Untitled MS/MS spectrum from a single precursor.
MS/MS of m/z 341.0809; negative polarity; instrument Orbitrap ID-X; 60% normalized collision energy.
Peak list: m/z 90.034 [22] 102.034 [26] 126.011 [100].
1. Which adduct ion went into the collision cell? [M-H]-
2. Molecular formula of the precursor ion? C17H14ClN4O2-
3. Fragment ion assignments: 102.034 C7H4N-, 90.034 C6H4N-
4. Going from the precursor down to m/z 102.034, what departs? C10H10ClN3O2
5. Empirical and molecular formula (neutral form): C17H15ClN4O2
6. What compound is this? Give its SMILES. Cn1nc(CNC(=O)Nc2ccccc2Cl)c2ccccc2c1=O
